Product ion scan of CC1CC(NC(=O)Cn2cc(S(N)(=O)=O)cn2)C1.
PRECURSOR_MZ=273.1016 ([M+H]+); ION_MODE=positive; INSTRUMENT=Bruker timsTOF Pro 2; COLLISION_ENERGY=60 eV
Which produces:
79.030 | 7 [C4H3N2+]; 79.981 | 13 [H2NO2S+]; 80.038 | 26 [C4H4N2+]; 80.051 | 8 [C5H6N+]; 81.046 | 48 [C4H5N2+]; 83.038 | 46; 93.047 | 16; 95.062 | 10; 96.057 | 11 [C4H6N3+]; 130.991 | 50 [C3H3N2O2S+]; 160.018 | 100 [C4H6N3O2S+]; 160.034 | 19
